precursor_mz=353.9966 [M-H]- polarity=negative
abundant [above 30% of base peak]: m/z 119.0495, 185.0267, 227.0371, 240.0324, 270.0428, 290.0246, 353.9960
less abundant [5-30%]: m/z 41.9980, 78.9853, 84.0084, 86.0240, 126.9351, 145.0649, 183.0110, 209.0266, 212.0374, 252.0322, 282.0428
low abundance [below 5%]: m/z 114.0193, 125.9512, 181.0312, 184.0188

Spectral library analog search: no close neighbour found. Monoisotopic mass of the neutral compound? 355.0048. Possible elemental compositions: C13H7ClF5NO3 (+1.2 ppm), C12H15Cl2NO5S (-2.6 ppm), C17H7F2N3S2 (-3.0 ppm), C11H12ClF2N3O2S2 (+3.2 ppm); 62 CHNOPSFCl formulas within 5 ppm. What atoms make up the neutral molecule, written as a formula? C12H15Cl2NO5S. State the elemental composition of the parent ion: C12H14Cl2NO5S-. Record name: thiamphenicol. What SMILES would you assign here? CS(=O)(=O)c1ccc(C(O)C(CO)NC(=O)C(Cl)Cl)cc1. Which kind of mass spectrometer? Orbitrap ID-X. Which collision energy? NCE 20%.
